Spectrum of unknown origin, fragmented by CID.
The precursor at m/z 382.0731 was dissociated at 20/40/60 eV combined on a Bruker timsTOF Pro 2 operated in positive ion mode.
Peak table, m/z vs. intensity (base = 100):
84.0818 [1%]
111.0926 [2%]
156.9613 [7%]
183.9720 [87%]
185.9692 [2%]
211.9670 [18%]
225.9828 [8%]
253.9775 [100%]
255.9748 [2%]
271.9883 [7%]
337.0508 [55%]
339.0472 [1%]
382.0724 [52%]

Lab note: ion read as [M+H]+, so M = 382.0731 - 1.0073 = 381.0658 Da.
159 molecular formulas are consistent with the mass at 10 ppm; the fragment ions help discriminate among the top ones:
C14H16N5O4PS -0.6 ppm, 100%
C10H17Cl2N9OS +1.2 ppm, 99%
C11H14F2N5O6P +2.2 ppm, 100%
C17H17Cl2N3O3 +3.0 ppm, 98%
Explained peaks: C17H17Cl2N3O3 ties C14H16N5O4PS. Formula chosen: C17H17Cl2N3O3 (+3.0 ppm, RDBE 10).
Working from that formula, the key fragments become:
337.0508 C16H15Cl2N2O2+, loss of formamide (or NH3 + CO) (CH3NO)
253.9775 C11H6Cl2NO2+, loss of C6H12N2O
225.9828 C10H6Cl2NO+, loss of C7H12N2O2
211.9670 C9H4Cl2NO+, loss of C8H14N2O2
183.9720 C8H4Cl2N+, loss of C9H14N2O3
Each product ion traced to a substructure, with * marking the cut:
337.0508 *C1(C)CCN(C(=O)c2nc(-c3ccc(Cl)c(Cl)c3)oc2C)C1
253.9775 *C(=O)c1nc(-c2ccc(Cl)c(Cl)c2)oc1C
225.9828 *c1nc(-c2ccc(Cl)c(Cl)c2)oc1C
211.9670 *c1nc(-c2ccc(Cl)c(Cl)c2)oc1*
Compound: Cc1oc(-c2ccc(Cl)c(Cl)c2)nc1C(=O)N1CCC(C)(C(N)=O)C1; Formula: C17H17Cl2N3O3
